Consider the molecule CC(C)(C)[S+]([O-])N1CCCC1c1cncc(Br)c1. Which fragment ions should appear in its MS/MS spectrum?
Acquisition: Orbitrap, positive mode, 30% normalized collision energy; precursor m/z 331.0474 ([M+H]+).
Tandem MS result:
# TALL (above 30% of base peak)
225.0020 [C9H10BrN2+]
# MEDIUM (5-30%)
197.9785 [C7H7BrN2+],226.0099 [C9H11BrN2+],254.9584 [C9H8BrN2S+],256.9740 [C9H10BrN2S+],274.9848 [C9H12BrN2OS+]
# SHORT (below 5%)
70.0649 [C4H8N+],170.9676 [C6H6BrN+],182.9551 [C6H4BrN2+],273.9769 [C9H11BrN2OS+]
